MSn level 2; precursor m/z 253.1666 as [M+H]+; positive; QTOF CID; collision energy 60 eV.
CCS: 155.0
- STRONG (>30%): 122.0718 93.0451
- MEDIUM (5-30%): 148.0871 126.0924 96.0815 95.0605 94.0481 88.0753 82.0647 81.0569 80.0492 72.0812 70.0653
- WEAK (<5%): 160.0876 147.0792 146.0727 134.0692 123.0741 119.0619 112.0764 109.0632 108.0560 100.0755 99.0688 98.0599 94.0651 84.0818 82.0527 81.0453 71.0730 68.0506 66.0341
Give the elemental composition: C12H20N4O2. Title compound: (4-methyl-3-{[(5-methylpyrimidin-2-yl)amino]methyl}morpholin-3-yl)methanol. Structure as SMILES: Cc1cnc(NCC2(CO)COCCN2C)nc1.
